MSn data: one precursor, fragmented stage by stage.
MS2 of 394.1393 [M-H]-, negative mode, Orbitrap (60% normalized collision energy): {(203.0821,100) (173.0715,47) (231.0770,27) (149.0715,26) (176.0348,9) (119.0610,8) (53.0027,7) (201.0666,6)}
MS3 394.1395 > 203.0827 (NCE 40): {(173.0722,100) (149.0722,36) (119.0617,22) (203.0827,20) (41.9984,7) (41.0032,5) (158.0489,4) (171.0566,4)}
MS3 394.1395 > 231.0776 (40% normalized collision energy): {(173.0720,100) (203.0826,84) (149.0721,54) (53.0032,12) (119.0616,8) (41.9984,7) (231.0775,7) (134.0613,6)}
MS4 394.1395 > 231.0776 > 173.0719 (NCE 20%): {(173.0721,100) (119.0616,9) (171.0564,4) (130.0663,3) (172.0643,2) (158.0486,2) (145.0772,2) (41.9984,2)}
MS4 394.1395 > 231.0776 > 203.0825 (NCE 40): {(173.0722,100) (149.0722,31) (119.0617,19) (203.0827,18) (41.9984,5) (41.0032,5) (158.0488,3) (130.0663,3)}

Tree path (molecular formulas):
C21H20N3O5- -(C10H9NO3)-> C11H11N2O2-
C21H20N3O5- -(C9H9NO2)-> C12H11N2O3- -(C2H2O2)-> C10H9N2O-
C21H20N3O5- -(C9H9NO2)-> C12H11N2O3- -(CO)-> C11H11N2O2-
1. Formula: C21H21N3O5
2. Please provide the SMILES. N1(c2ccc3c(c2)OCCO3)CC(C(=O)Nc2cnc3c(c2)COCC3)CC1=O
